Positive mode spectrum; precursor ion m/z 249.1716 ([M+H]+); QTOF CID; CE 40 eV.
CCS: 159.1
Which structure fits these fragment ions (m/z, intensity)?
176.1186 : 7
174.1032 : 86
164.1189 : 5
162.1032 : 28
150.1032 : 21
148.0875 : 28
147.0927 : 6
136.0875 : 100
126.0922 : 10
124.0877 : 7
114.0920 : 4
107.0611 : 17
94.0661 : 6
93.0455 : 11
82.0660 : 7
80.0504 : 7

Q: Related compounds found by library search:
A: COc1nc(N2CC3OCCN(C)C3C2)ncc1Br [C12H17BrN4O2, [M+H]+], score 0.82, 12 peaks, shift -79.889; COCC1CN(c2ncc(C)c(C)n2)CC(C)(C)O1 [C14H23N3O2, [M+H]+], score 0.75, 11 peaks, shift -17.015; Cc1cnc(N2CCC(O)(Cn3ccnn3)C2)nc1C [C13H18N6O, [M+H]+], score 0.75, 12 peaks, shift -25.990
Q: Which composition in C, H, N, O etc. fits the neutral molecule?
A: C13H20N4O
Q: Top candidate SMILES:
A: Cc1cnc(N2CC3OCCN(C)C3C2)nc1C
